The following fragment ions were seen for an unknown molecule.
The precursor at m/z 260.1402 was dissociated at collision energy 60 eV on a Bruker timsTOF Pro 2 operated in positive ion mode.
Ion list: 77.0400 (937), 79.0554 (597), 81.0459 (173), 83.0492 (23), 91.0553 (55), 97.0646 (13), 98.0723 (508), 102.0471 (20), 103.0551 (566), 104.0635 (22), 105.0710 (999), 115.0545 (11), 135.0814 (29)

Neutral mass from [M+H]+: 260.1402 - 1.0073 = 259.1329 Da.
Note: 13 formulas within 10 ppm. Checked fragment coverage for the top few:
C11H18FN3O3 -1.1 ppm, 85%
C12H22NO3P -3.1 ppm, 85%
C14H17N3O2 +3.3 ppm, 100%
C9H18ClN7 +6.6 ppm, 85%
C7H14FN9O +9.2 ppm, 100%
Equal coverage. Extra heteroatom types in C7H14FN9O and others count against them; C14H17N3O2 stands (+3.3 ppm, RDBE 8).
Peak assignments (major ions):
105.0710 C8H9+, loss of C6H9N3O2
103.0551 C8H7+, loss of C6H11N3O2
98.0723 C4H8N3+, loss of C10H10O2
91.0553 C7H7+, loss of C7H11N3O2; benzyl/tropylium
81.0459 C4H5N2+, loss of C10H13NO2
79.0554 C6H7+, loss of C8H11N3O2
77.0400 C6H5+, loss of C8H13N3O2; phenyl
Fragment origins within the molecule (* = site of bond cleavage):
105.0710 *Cc1cc(C)ccc1*
103.0551 *Cc1cc(C)ccc1*
98.0723 *Nc1cc(C)n[nH]1
91.0553 *c1ccc(C)cc1*
Identified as COc1ccc(C)cc1CC(=O)Nc1cc(C)n[nH]1 (molecular formula C14H17N3O2).
